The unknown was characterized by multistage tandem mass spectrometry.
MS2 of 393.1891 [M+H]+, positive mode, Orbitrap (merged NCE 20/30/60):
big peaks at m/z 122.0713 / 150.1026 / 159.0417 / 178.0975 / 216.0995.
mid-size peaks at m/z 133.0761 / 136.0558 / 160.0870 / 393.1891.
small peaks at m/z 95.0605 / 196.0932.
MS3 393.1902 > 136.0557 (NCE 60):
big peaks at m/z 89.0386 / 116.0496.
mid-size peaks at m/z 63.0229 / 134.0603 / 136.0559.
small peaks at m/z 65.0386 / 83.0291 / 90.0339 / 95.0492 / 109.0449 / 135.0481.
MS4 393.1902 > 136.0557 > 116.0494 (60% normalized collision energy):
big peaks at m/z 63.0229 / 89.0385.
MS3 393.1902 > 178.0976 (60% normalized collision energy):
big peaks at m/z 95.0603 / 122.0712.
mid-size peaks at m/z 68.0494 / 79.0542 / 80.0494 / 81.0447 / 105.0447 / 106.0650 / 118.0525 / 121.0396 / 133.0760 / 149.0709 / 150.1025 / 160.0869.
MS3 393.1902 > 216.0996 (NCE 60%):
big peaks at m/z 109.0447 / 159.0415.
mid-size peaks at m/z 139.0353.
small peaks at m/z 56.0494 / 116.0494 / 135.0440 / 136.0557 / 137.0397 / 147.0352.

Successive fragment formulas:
C20H24F3N4O+ -(C11H12F3N)-> C9H12N3O+
C20H24F3N4O+ -(C9H11N3O)-> C11H13F3N+
1. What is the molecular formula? C20H23F3N4O
2. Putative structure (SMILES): NCC1CCCn2ncc(C(=O)N(Cc3ccccc3C(F)(F)F)C3CC3)c21
